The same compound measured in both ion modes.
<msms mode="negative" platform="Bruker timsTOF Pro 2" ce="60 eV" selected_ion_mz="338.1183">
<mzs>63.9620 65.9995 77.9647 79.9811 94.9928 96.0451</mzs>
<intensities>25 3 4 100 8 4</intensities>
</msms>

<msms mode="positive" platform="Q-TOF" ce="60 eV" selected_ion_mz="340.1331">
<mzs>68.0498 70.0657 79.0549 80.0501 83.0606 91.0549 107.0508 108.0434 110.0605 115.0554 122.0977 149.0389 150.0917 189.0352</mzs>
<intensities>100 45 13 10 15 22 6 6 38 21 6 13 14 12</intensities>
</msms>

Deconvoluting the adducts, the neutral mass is 339.1256 from 338.1183 as [M-H]-; 339.1258 from 340.1331 as [M+H]+.
formula: C15H21N3O4S
fragments: from the [M+H]+ precursor, 115.0554 C9H7+; 110.0605 C6H8NO+; 91.0549 C7H7+; 70.0657 C4H8N+; 68.0498 C4H6N+
smiles: Cc1ccc(C2CCCN2S(=O)(=O)NCc2c(C)noc2C)o1
